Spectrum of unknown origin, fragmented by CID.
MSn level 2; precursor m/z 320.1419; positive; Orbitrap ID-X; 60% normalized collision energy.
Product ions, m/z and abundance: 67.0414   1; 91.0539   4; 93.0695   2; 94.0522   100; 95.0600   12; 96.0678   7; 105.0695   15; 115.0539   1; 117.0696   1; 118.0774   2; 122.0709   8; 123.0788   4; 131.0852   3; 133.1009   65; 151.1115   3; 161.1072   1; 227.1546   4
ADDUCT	[M+H]+
FORMULA	C16H21N3O2S
SMILES	Cc1cc(C)c(C)c(S(=O)(=O)N2CCc3nc[nH]c3C2)c1C
NAME	5-(2,3,5,6-TETRAMETHYLBENZENESULFONYL)-1H,4H,5H,6H,7H-IMIDAZO[4,5-C]PYRIDINE
